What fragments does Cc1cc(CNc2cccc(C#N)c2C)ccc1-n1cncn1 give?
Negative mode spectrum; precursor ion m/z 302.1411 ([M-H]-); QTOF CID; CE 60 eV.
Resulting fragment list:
ABUNDANT (above 30% of base peak): 68.0263 [C2H2N3-]	141.0451 [C9H5N2-]	157.0652 [C9H7N3-]
LESS ABUNDANT (5-30%): 116.0504 [C8H6N-]	130.0532 [C8H6N2-]	131.0608 [C8H7N2-]
LOW ABUNDANCE (below 5%): 114.0338 [C8H4N-]
Ion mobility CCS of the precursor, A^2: 178.5
